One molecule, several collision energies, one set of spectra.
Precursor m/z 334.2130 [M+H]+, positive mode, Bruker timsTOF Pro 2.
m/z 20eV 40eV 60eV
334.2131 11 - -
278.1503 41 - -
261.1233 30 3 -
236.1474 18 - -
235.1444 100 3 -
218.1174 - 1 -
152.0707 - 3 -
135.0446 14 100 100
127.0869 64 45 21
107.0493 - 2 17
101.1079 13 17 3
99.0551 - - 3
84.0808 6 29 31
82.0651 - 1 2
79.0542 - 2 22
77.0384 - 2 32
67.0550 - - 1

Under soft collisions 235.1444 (C13H19N2O2+) leads; under hard collisions 135.0446 (C8H7O2+) leads.
Formula	C18H27N3O3
Smiles	Cc1cccc(C(=O)NC2CCN(C(=O)NC(C)(C)C)CC2)c1O
